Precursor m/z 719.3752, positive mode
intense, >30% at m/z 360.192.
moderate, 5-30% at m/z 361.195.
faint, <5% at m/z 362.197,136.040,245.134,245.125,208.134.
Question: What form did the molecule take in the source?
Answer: [2M+H]+
Question: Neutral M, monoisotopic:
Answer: 359.1845
Question: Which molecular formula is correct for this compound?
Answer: C19H25N3O4
Question: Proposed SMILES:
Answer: COC1(C(=O)NC2CC3CCC(C2)N3C(=O)c2conc2C2CC2)CC1
Question: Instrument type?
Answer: Bruker timsTOF Pro 2
Question: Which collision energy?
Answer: 40 eV
Question: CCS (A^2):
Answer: 260.9
